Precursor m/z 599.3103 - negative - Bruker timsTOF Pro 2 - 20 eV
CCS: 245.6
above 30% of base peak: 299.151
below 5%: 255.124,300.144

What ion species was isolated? [2M-H]-. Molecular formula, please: C16H20N4O2. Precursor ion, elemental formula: C32H39N8O4-. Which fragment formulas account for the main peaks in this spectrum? 299.151 C16H19N4O2-. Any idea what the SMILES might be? CC1Cc2c(C(=O)NCCc3cccnc3)n[nH]c2C(C)O1.
